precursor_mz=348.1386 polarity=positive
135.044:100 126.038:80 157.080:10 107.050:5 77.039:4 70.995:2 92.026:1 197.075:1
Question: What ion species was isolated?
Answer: [M+H]+
Question: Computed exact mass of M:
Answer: 347.1304
Question: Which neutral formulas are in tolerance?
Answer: C17H21N3O3S (+2.8 ppm), C15H23FNO5P (+4.4 ppm), C10H26N3O6PS (+9.6 ppm); 72 CHNOPSFCl formulas within 10 ppm
Question: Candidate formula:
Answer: C17H21N3O3S
Question: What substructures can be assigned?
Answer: amide; methoxy; benzene ring; thiazole
Question: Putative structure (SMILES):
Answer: CCc1nc(CN(C)C(=O)CNC(=O)c2ccc(OC)cc2)cs1
Question: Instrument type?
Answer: Bruker timsTOF Pro 2
Question: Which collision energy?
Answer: 40 eV
Question: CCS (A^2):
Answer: 179.4
